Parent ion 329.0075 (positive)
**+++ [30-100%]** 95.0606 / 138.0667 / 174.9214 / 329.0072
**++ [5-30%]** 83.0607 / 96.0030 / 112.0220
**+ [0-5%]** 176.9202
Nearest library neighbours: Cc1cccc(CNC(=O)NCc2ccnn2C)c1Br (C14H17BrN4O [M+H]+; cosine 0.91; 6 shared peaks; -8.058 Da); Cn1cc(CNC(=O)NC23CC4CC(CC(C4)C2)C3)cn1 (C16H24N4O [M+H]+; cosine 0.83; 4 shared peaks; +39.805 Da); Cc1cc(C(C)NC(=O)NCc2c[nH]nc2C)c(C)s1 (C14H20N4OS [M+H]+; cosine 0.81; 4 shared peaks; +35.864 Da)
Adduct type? [M+H]+
Predicted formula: C11H13BrN4OS
Assigned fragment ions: 174.9214 C5H4BrS+; 138.0667 C6H8N3O+; 112.0220 C5H6NS+; 96.0030 C5H4S+; 95.0606 C5H7N2+; 83.0607 C4H7N2+
Molecular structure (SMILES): c1(CNC(=O)NCc2ccnn2C)ccc(Br)s1
Name: 1-[(5-bromothiophen-2-yl)methyl]-3-[(1-methyl-1H-pyrazol-5-yl)methyl]urea
Instrument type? Bruker timsTOF Pro 2
Collision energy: stepped 20/40/60 eV
Collision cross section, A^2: 163.6
